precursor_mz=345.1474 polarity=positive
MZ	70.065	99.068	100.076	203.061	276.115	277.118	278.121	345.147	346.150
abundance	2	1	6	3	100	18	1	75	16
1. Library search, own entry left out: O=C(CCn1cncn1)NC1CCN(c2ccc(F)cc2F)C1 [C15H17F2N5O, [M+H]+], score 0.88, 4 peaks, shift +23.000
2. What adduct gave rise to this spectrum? [M+H]+
3. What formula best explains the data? C16H17FN6O2
4. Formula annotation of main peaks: 276.115 C14H15FN3O2+, 100.076 C5H10NO+
5. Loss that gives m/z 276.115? C2H3N3
6. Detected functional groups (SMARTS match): secondary amine, benzene ring, morpholine, aryl fluoride
7. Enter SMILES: CC1CNCC(c2nc(-c3ccc(Cn4cncn4)c(F)c3)no2)O1
8. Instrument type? Bruker timsTOF Pro 2
9. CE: 20 eV
10. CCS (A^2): 195.8
